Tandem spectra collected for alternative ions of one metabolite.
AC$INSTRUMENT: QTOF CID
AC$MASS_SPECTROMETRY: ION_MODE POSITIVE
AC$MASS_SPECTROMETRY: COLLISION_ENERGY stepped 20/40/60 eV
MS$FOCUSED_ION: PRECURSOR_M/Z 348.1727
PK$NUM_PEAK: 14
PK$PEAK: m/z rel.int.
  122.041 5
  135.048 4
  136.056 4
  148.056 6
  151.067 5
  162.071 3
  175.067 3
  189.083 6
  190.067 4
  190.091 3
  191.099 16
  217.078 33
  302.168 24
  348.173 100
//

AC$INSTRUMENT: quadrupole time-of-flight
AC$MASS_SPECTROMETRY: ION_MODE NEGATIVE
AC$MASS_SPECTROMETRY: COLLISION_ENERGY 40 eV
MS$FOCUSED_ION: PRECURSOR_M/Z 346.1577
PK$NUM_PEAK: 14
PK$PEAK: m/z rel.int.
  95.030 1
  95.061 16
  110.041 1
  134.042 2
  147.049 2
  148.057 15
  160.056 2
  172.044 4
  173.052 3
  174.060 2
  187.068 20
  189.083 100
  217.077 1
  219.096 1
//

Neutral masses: 347.1654 from 348.1727 as [M+H]+; 347.1650 from 346.1577 as [M-H]-.
{"formula": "C18H22FN3O3", "fragments": "from the [M-H]- precursor, 189.083 C11H10FN2-, 187.068 C11H8FN2-, 173.052 C10H6FN2-, 172.044 C10H5FN2-, 95.061 C5H7N2-", "name": "(2R)-2-{[1-(4-fluorophenyl)-3,5-dimethyl-1H-pyrazol-4-yl]formamido}-4-methylpentanoic acid", "smiles": "Cc1nn(-c2ccc(F)cc2)c(C)c1C(=O)NC(CC(C)C)C(=O)O"}
